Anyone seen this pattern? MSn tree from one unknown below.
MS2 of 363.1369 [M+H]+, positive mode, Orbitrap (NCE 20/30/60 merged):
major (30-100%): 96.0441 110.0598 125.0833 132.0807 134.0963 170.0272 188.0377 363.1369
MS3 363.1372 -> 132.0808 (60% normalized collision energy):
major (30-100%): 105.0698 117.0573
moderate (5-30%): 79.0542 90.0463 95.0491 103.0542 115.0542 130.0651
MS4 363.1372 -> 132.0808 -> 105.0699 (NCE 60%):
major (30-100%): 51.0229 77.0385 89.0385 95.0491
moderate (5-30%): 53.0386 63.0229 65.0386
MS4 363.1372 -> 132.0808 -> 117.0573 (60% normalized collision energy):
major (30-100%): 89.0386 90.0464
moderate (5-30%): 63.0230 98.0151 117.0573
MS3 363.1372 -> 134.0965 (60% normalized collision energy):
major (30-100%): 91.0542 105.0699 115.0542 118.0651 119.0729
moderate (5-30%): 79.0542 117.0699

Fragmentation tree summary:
C18H23N2O4S+ -(C9H13NO4S)-> C9H10N+ -(CHN)-> C8H9+
C18H23N2O4S+ -(C9H13NO4S)-> C9H10N+ -(CH3)-> C8H7N+
C18H23N2O4S+ -(C9H11NO4S)-> C9H12N+
Best-fit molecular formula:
C18H22N2O4S
Candidate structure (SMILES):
CC(=O)N1CC2(C1)C(C(=O)N1CCc3ccccc3C1)CCS2(=O)=O
